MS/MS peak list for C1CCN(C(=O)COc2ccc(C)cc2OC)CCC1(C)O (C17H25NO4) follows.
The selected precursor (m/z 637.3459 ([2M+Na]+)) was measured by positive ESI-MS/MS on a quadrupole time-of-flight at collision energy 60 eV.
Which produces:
large (>30%): 330.1676 [C17H25NNaO4+]. medium (5-30%): 160.0498 [C8H9NaO2+], 201.0526 [C10H10NaO3+], 150.0898 [C7H13NNaO+]. small (<5%): 176.1046 [C9H15NNaO+].
Ion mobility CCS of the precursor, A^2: 255.9
